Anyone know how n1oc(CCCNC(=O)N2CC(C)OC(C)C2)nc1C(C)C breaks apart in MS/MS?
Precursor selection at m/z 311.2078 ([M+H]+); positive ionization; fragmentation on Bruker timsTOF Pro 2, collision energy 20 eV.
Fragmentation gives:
strong (>30%): 116.108 [C6H14NO+] 196.109 [C9H14N3O2+]
medium (5-30%): 142.087 [C7H12NO2+] 311.209 [C15H27N4O3+]
weak (<5%): 84.045 [C4H6NO+] 98.097 [C6H12N+] 112.040 [C5H6NO2+]
CCS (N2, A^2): 178.5
